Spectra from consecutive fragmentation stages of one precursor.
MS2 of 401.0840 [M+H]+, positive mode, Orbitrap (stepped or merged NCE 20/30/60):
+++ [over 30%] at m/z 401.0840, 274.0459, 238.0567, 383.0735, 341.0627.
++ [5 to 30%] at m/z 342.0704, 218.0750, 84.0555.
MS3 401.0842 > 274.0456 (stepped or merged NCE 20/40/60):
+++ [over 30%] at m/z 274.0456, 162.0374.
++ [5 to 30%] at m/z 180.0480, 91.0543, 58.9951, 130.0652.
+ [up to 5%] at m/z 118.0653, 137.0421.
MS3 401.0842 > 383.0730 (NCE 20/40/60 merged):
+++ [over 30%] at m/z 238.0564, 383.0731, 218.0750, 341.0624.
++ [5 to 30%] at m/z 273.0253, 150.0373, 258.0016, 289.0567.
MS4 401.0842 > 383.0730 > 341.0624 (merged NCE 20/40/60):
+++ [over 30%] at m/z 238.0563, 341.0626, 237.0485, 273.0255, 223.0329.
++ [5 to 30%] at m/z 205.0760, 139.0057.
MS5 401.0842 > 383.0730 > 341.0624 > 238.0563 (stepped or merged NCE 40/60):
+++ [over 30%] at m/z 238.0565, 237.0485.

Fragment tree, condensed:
C19H18ClN4O2S+ -(C4H5N3O2)-> C15H13ClNS+
C19H18ClN4O2S+ -(H2O)-> C19H16ClN4OS+ -(C2H2O)-> C17H14ClN4S+
{"formula": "C19H17ClN4O2S", "smiles": "Cc1sc2c(c1C)C(c1ccc(Cl)cc1)=NC(CC(=O)O)c1nnc(C)n1-2"}
